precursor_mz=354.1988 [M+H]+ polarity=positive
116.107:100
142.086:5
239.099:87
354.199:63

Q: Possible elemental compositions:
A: C18H25F2N3O2 (+0.1 ppm), C12H27N5O7 (+1.3 ppm), C23H28ClN (+1.4 ppm); 18 CHNOPSFCl formulas within 5 ppm
Q: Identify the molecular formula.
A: C18H25F2N3O2
Q: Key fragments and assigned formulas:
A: 239.099 C12H13F2N2O+; 142.086 C7H12NO2+; 116.107 C6H14NO+
Q: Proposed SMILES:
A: COCC1CCN(C(=O)NC2CCN(C)C2c2ccc(F)c(F)c2)C1
Q: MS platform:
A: Orbitrap ID-X
Q: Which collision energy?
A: 20% (normalized)
